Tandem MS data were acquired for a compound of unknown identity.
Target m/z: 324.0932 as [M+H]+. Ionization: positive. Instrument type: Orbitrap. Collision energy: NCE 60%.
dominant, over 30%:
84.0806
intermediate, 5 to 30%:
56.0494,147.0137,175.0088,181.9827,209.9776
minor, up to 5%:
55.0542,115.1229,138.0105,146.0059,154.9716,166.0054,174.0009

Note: [M+H]+ assumed; M = 324.0932 - 1.0073 = 323.0859 Da.
How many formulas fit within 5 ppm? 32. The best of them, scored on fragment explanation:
C15H18ClN3OS 0.0 ppm, 100%
C8H17F3N3O5P +0.4 ppm, 98%
C14H18N3O2PS +0.6 ppm, 100%
Equally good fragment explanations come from C15H18ClN3OS and C14H18N3O2PS. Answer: C15H18ClN3OS, with 0.0 ppm error and RDBE 8.
Key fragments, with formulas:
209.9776 C9H5ClNOS+, loss of C6H14N2
181.9827 C8H5ClNS+, loss of C7H14N2O
174.0009 C9H4NOS+, loss of C6H15ClN2
147.0137 C8H5NS+, loss of C7H14ClN2O
146.0059 C8H4NS+, loss of C7H15ClN2O
84.0806 C5H10N+, loss of C10H9ClN2OS; tetrahydropyridinium (piperidine type)
56.0494 C3H6N+, loss of C12H13ClN2OS
Substructures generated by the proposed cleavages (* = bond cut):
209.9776 *C(=O)c1c[nH]cc1-c1ccc(Cl)s1
181.9827 *c1c[nH]cc1-c1ccc(Cl)s1
174.0009 *C(=O)c1c[nH]cc1-c1ccc(*)s1
147.0137 *c1ccc(-c2c[nH]cc2*)s1
Answer: C15H18ClN3OS, CNC1CCCN(C(=O)c2c[nH]cc2-c2ccc(Cl)s2)C1
